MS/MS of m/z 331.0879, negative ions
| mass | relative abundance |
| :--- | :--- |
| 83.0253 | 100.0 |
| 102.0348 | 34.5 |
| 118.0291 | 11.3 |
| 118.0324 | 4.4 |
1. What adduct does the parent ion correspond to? [M-H]-
2. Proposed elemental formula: C15H16N4O3S
3. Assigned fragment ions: 118.0291 C7H4NO-; 102.0348 C7H4N-; 83.0253 C3H3N2O-
4. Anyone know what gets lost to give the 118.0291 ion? C8H11N3O2S
5. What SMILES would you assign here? Cc1nc(C2(NS(=O)(=O)c3ccc(C#N)cc3)CCCC2)no1
6. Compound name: 4-cyano-N-[1-(5-methyl-1,2,4-oxadiazol-3-yl)cyclopentyl]benzene-1-sulfonamide
7. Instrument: Bruker timsTOF Pro 2
8. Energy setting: 60 eV
9. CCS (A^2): 170.2
